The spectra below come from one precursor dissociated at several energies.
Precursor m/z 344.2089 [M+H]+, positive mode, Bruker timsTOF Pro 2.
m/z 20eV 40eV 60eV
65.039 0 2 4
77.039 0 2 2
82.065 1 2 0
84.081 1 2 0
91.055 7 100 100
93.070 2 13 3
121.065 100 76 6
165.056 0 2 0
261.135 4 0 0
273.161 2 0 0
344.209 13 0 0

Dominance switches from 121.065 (C8H9O+) to 91.055 (C7H7+) across the collision energy range.
Major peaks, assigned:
121.065 C8H9O+; 93.070 C7H9+; 91.055 C7H7+
Formula:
C18H25N5O2
Inferred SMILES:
COc1ccccc1CN(C)C(=O)c1nnn(C2CCNCC2)c1C
Name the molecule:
N-[(2-methoxyphenyl)methyl]-N,5-dimethyl-1-(piperidin-4-yl)-1H-1,2,3-triazole-4-carboxamide
